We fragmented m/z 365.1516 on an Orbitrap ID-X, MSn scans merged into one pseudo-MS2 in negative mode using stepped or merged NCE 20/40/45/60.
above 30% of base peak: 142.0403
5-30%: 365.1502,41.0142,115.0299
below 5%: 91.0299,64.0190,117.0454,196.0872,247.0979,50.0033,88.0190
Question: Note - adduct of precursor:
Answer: [M-H]-
Question: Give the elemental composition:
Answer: C22H18N6
Question: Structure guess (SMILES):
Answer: Cc1cc(C=CC#N)cc(C)c1Nc1ccnc(Nc2ccc(C#N)cc2)n1
Question: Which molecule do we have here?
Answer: Rilpivirine
